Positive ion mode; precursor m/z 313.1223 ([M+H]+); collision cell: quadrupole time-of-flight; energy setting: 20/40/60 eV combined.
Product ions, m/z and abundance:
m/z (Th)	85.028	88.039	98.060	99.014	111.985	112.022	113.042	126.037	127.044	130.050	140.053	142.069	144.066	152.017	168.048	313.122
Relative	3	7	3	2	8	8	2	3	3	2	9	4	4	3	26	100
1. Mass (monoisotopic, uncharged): 312.1144
2. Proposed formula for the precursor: C14H21N2O4S+
3. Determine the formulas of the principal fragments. 168.048 C8H10NOS+; 152.017 C7H6NOS+; 144.066 C6H10NO3+; 142.069 C7H12NS+; 140.053 C7H10NS+; 111.985 C4H2NOS+; 88.039 C3H6NO2+; 85.028 C4H5O2+
4. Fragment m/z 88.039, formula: C3H6NO2+
5. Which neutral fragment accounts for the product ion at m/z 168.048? C6H11NO3
6. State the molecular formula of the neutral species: C14H20N2O4S
7. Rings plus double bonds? 6
8. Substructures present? carboxylic acid; amide; morpholine; thiazole
9. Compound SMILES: CC(C)(C)c1ncsc1C(=O)N1CCOC(CC(=O)O)C1
